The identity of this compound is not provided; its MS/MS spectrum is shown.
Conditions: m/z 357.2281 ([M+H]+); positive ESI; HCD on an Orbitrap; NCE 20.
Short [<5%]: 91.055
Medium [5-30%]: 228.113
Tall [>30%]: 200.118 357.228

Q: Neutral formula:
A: C20H28N4O2
Q: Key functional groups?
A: amide, primary amine, benzene ring, imidazole
Q: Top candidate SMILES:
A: c1(Cn2cnc(CC(N)C(=O)NC(C)C3CCOCC3)c2)ccccc1
